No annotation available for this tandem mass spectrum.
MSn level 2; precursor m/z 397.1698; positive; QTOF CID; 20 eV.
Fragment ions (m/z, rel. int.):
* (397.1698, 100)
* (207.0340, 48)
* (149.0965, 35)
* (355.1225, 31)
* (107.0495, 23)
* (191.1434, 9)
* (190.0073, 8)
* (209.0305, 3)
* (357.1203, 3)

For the [M+H]+ case the neutral comes to 397.1698 - 1.0073 = 396.1625 Da.
Elemental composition C21H24N4O2S (+1.3 ppm, RDBE 12), picked from 117 formulas within 10 ppm.
Explained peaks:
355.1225 C18H19N4O2S+, loss of propene (C3H6)
207.0340 C8H7N4OS+, loss of C13H18O
191.1434 C13H19O+, loss of C8H6N4OS
149.0965 C10H13O+, loss of C11H12N4OS
107.0495 C7H7O+, loss of C14H18N4OS; hydroxybenzyl
Fragmentation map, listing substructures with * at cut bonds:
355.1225 *Oc1ccc(CCC(C)NC(=O)c2csc(-c3ncccn3)n2)cc1
207.0340 *NC(=O)c1csc(-c2ncccn2)n1
191.1434 *C(C)CCc1ccc(OC(C)C)cc1
149.0965 *Cc1ccc(OC(C)C)cc1
Verdict: CC(CCc1ccc(OC(C)C)cc1)NC(=O)c1csc(-c2ncccn2)n1 (formula C21H24N4O2S).
Similar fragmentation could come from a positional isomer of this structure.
